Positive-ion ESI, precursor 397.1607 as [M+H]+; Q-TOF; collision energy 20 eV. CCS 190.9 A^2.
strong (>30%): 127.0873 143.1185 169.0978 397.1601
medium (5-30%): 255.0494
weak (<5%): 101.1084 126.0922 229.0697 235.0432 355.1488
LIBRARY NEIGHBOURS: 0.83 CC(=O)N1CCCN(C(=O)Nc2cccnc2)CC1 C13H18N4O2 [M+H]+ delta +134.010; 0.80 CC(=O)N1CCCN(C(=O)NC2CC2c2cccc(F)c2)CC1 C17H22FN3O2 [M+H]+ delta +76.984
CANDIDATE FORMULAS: C18H23F2N4O2P (+1.9 ppm), C17H19F3N6O2 (+3.2 ppm), C10H27Cl2FN8O3 (-8.3 ppm), C9H18F6N10O (-8.8 ppm); 134 CHNOPSFCl formulas within 10 ppm
FORMULA: C17H19F3N6O2
FRAGMENTS: 255.0494 C10H6F3N4O+, 169.0978 C8H13N2O2+, 143.1185 C7H15N2O+, 127.0873 C6H11N2O+
SMILES: n1c(NC(=O)N2CCN(C(C)=O)CC2C)ccn1-c1ncccc1C(F)(F)F
